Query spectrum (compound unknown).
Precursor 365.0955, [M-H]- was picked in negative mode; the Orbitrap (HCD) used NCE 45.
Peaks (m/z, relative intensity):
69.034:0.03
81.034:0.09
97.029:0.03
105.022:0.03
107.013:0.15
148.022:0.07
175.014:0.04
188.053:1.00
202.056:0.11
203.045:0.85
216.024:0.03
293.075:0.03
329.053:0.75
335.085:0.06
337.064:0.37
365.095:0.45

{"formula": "C20H18N2O3S", "smiles": "c1cc(C)cc(C)c1-c1csc(NC(=O)c2ccc3c(c2)OCCO3)n1"}
